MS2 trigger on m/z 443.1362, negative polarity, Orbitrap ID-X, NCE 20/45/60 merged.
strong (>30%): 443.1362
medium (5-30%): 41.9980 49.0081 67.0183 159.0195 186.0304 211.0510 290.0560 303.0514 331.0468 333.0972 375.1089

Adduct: [M-H]-
Candidate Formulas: C24H20N4O5 (+0.2 ppm), C21H24ClF3N2O3 (+1.6 ppm), C14H29N4O8PS (-2.0 ppm), C21H26F2O6S (+3.7 ppm); 131 CHNOPSFCl formulas within 5 ppm
Formula: C24H20N4O5
Smiles: CCCN1C(=O)COc2ccc(-c3noc(-c4cccc(NC(=O)c5ccco5)c4)n3)cc21
Name: N-{3-[3-(3-OXO-4-PROPYL-3,4-DIHYDRO-2H-1,4-BENZOXAZIN-6-YL)-1,2,4-OXADIAZOL-5-YL]PHENYL}FURAN-2-CARBOXAMIDE
